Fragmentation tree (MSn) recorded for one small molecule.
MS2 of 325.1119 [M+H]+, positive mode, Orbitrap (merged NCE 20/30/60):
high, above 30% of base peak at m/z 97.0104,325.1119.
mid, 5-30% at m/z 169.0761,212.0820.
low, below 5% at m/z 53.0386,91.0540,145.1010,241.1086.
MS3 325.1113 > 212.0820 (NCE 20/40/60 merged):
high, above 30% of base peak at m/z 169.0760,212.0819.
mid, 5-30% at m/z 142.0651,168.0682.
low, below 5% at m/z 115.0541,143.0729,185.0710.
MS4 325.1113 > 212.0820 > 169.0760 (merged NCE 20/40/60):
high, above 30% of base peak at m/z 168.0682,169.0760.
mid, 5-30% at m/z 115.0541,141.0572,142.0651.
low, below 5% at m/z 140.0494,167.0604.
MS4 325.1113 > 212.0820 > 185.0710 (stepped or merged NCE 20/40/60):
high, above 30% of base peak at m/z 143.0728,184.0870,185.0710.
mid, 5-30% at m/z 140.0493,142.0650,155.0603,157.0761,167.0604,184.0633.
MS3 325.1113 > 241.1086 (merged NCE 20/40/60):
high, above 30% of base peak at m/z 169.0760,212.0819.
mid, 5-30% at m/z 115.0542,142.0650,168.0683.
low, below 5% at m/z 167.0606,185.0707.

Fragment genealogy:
C17H17N4OS+ -(C5H7NS)-> C12H10N3O+ -(CHNO)-> C11H9N2+
C17H17N4OS+ -(C5H7NS)-> C12H10N3O+ -(CHN)-> C11H9N2O+
C17H17N4OS+ -(C4H4S)-> C13H13N4O+
1. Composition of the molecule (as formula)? C17H16N4OS
2. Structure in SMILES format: O=C(NCc1cccs1)NCc1cccnc1-c1cccnc1
